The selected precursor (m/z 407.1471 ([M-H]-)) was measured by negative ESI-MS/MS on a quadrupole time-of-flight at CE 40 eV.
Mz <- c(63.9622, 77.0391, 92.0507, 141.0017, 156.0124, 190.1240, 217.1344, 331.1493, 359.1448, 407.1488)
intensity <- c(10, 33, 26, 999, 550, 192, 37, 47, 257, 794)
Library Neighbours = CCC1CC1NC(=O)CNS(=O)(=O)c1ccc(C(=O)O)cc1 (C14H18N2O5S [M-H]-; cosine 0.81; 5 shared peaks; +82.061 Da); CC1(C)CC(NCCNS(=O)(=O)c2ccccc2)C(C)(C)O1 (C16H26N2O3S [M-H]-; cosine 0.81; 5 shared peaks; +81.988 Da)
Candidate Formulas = C20H20N6O4 (-0.6 ppm), C20H28N2O3S2 (+0.6 ppm), C15H21ClN10O2 (+1.5 ppm), C19H31Cl2FN2S (-6.2 ppm), C18H27F2O6P (+7.5 ppm); 164 CHNOPSFCl formulas within 10 ppm
Formula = C20H28N2O3S2
Groups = amide, sulfonamide, thioether, benzene ring
Smiles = CSCCC(NS(=O)(=O)c1ccccc1)C(=O)NCC1CC2CC1C1CC21
